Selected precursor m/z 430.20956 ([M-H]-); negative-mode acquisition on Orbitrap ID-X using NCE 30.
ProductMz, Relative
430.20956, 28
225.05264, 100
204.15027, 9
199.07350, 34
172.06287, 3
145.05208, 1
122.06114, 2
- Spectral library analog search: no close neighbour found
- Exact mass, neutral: 431.2182
- Composition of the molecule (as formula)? C22H25N9O
- Assign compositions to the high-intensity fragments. 225.05264 C10H5N6O-; 204.15027 C12H18N3-; 199.07350 C9H7N6-
- What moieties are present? amide; tertiary amine; benzene ring; piperazine; pyrazole; pyrimidine
- Elucidated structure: O=C(Nc1ccc(CN2CCN(C)CC2)cc1)c1[nH]ncc1Nc1ncnc2[nH]ccc12
